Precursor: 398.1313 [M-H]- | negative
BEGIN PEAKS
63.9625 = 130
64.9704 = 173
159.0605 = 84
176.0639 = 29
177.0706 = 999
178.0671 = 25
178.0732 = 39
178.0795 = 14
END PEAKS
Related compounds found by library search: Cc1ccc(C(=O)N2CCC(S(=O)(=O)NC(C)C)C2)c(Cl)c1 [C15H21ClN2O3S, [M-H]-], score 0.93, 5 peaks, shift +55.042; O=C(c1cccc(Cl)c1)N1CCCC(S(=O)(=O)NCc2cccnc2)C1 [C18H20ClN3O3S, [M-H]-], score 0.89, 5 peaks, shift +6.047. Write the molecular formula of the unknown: C18H26ClN3O3S. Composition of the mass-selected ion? C18H25ClN3O3S-. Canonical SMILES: CN1CCC(NS(=O)(=O)C2CCCN(C(=O)c3cccc(Cl)c3)C2)CC1. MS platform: Bruker timsTOF Pro 2. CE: 40 eV. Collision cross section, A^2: 193.4.
